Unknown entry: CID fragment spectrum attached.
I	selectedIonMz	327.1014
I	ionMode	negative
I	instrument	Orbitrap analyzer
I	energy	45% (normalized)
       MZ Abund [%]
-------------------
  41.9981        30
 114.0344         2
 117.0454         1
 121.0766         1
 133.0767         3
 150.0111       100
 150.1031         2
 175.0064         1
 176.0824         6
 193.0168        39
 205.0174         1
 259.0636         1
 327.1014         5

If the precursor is [M-H]-, then M = 327.1014 + 1.0073 = 328.1087 Da.
Mass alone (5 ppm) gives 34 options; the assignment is C17H17ClN4O, error -1.3 ppm, RDBE 11.
Working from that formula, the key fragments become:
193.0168 C9H6ClN2O-, loss of C8H10N2
176.0824 C9H10N3O-, loss of C8H6ClN
150.0111 C8H5ClN-, loss of C9H11N3O
41.9981 CNO-, loss of C16H16ClN3; cyanate
Fragmentation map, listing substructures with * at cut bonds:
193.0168 *N(*)C(=O)c1cc2cc(Cl)ccc2[nH]1
176.0824 *C(=O)N1CCCCC1c1ncc[nH]1
150.0111 *c1cc2cc(Cl)ccc2[nH]1
The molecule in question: 5-chloro-2-[2-(1H-imidazol-2-yl)piperidine-1-carbonyl]-1H-indole (C17H17ClN4O), SMILES O=C(c1cc2cc(Cl)ccc2[nH]1)N1CCCCC1c1ncc[nH]1.
